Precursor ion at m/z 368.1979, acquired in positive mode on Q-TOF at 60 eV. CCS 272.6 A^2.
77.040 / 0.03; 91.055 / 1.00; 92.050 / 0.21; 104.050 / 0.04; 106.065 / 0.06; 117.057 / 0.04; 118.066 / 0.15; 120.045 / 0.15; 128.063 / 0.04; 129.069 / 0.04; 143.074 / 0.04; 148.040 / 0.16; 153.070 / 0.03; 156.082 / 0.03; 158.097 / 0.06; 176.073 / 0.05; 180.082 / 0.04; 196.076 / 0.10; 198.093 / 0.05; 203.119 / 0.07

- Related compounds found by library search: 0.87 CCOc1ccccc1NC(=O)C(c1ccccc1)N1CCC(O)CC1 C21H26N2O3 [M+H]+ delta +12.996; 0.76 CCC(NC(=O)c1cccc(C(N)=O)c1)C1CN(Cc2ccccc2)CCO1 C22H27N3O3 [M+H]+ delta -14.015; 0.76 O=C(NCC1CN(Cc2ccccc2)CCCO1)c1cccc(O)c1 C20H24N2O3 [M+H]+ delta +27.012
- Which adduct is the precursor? [M+H]+
- Formulas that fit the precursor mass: C20H30ClNO3 (-2.2 ppm), C21H25N3O3 (+2.8 ppm), C16H34ClN3S2 (+6.4 ppm); 46 CHNOPSFCl formulas within 10 ppm
- Give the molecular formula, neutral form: C21H25N3O3
- What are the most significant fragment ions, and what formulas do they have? 148.040 C8H6NO2+; 92.050 C6H6N+; 91.055 C7H7+
- Please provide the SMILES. CCOc1ccccc1NC(=O)C(c1ccccc1)N1CC(C)(C(N)=O)C1
